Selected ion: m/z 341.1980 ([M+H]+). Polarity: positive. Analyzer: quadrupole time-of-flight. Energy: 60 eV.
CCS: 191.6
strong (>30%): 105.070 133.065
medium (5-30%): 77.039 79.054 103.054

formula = C19H24N4O2
smiles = Cc1cccc(C(=O)N2CCN(Cc3noc(C4CC4)n3)CC2)c1C
